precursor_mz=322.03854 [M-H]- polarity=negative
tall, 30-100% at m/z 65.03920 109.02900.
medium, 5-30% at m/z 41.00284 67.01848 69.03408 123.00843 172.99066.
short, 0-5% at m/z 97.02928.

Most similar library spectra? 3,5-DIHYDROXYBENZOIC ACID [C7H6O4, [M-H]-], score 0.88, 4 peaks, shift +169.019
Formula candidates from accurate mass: C17H10ClN3O2 (-1.0 ppm), C14H13NO6S (-1.7 ppm), C12H7F2N5O4 (-2.5 ppm), C9H16F3NO4S2 (-4.5 ppm); 37 CHNOPSFCl formulas within 5 ppm
From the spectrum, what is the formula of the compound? C14H13NO6S
Which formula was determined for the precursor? C14H12NO6S-
Determine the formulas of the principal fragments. 172.99066 C6H5O4S-, 109.02900 C6H5O2-, 65.03920 C5H5-
Give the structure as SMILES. c12c(O)cc(O)cc1CN(S(=O)(=O)c1ccc(O)cc1O)C2
Substance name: PS10
Instrument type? Orbitrap ID-X
CE: NCE 60
